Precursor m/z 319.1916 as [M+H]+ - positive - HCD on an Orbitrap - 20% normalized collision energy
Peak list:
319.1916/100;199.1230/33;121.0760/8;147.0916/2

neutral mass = 318.1844
formula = C20H22N4
smiles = c1ccnc(N2CCN(c3nc4cc(C)ccc4cc3C)CC2)c1
